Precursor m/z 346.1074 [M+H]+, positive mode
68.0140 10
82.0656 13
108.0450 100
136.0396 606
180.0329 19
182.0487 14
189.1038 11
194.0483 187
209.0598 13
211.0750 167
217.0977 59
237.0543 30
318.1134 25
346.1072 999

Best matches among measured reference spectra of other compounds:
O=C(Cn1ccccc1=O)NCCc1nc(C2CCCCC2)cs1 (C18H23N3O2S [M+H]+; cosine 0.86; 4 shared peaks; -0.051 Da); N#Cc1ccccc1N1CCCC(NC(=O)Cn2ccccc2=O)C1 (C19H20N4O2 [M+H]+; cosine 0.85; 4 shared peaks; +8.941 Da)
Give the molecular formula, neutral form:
C16H16ClN5O2
Exercise: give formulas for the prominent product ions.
194.0483 C9H9ClN3+; 136.0396 C7H6NO2+; 108.0450 C6H6NO+
In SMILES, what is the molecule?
O=C(c1conc1C1CC1)N1CC2CC1CN2c1ncc(Cl)cn1
Instrument:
Bruker timsTOF Pro 2
Which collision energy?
20 eV
Collision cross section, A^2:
182.2
